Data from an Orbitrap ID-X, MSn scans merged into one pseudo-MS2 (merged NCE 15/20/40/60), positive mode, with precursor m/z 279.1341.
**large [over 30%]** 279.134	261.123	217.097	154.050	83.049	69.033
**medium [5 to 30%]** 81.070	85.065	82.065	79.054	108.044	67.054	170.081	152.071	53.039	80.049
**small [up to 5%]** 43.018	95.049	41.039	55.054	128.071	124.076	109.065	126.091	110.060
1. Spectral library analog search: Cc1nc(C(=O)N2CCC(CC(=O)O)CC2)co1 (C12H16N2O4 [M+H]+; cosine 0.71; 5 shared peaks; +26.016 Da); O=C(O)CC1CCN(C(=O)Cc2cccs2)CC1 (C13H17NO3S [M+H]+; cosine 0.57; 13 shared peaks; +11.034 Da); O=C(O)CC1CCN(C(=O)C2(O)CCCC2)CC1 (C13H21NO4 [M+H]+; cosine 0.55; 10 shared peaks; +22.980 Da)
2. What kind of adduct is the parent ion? [M+H]+
3. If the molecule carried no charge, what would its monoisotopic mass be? 278.1267
4. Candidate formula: C14H18N2O4
5. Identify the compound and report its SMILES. O=C(O)CC1CCN(C(=O)c2cc(C3CC3)on2)CC1
